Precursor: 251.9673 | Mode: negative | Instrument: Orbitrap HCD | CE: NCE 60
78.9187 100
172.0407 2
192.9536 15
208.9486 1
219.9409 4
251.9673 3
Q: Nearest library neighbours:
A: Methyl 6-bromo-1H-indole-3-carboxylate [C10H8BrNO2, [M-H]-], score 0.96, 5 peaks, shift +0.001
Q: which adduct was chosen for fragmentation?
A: [M-H]-
Q: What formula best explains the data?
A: C10H8BrNO2
Q: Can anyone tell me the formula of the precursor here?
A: C10H7BrNO2-
Q: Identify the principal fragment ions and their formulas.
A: 219.9409 C9H3BrNO-, 192.9536 C8H4BrN-, 78.9187 Br-
Q: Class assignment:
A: Organoheterocyclic compounds / Indoles and derivatives
Q: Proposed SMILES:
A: COC(=O)c1c[nH]c2ccc(Br)cc12
Q: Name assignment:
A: Methyl 5-bromo-1H-indole-3-carboxylate
